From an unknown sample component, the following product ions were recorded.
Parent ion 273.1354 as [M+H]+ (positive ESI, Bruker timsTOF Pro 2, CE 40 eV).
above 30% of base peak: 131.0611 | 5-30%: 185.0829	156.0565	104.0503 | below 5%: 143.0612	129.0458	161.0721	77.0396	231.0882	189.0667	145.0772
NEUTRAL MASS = 272.1273
PRECURSOR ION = C14H17N4O2+
FRAGMENTS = 185.0829 C10H9N4+, 131.0611 C8H7N2+
NEUTRAL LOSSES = C4H8O2 (C4H8O2) to 185.0829
FORMULA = C14H16N4O2
GROUPS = alcohol; benzene ring; imidazole
SMILES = C(c1nc(C(C)C)no1)n1c(CO)nc2ccccc21
